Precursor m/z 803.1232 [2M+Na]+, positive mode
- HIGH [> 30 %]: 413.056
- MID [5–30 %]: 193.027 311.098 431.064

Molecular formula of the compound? C16H14F4N2O3S. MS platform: Bruker timsTOF Pro 2. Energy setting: 60 eV. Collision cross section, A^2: 256.4.
